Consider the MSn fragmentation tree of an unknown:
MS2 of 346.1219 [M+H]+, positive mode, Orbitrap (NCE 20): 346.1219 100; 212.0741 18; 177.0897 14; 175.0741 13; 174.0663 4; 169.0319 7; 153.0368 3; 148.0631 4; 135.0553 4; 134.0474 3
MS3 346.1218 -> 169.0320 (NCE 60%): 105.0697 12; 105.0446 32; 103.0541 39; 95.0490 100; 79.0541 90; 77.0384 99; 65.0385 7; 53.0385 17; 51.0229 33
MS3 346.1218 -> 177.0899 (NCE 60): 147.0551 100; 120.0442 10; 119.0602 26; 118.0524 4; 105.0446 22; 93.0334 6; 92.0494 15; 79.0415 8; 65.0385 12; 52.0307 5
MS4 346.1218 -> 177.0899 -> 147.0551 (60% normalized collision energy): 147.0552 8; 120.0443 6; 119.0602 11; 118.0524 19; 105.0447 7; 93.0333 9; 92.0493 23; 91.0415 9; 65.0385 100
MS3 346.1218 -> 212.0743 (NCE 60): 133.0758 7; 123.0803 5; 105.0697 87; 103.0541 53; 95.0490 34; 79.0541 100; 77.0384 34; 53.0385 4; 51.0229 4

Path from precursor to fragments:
C17H20N3O3S+ -(C9H11N3O)-> C8H9O2S+
C17H20N3O3S+ -(C7H6N2O)-> C10H14NO2S+
Question: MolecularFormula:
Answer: C17H19N3O3S
Question: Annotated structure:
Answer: Cc1ccc(S(=O)(=O)NCCn2cc(-c3ccco3)cn2)cc1C
